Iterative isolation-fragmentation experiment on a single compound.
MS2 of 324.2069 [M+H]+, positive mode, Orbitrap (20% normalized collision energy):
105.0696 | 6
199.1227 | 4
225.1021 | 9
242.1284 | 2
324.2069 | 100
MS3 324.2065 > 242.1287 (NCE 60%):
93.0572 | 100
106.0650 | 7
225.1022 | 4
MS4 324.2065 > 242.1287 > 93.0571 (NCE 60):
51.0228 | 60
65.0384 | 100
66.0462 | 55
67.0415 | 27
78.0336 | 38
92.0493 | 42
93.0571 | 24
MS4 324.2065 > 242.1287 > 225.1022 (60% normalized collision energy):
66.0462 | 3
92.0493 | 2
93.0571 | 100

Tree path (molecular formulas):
C20H26N3O+ -(C6H10)-> C14H16N3O+ -(C8H9N2O)-> C6H7N+
C20H26N3O+ -(C6H10)-> C14H16N3O+ -(H3N)-> C14H13N2O+
What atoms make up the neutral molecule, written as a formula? C20H25N3O
Structure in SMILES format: c1ccc(CCc2ccccn2)cc1NC(=O)NC1CCCCC1
Which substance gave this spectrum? N-cyclohexyl-N'-{3-[2-(2-pyridinyl)ethyl]phenyl}urea
